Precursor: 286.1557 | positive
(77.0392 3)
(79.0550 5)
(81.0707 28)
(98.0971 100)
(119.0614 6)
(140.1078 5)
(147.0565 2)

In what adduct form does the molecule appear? [M+H]+
Assigned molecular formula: C16H19N3O2
For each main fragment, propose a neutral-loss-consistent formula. 140.1078 C8H14NO+; 119.0614 C7H7N2+; 98.0971 C6H12N+; 81.0707 C6H9+; 79.0550 C6H7+
Ring/double-bond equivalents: 9
2D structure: CC(=O)NC(c1nc(-c2ccccc2)no1)C1CCCC1
Which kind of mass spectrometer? Bruker timsTOF Pro 2
Energy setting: 40 eV
Collision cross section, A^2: 167.6
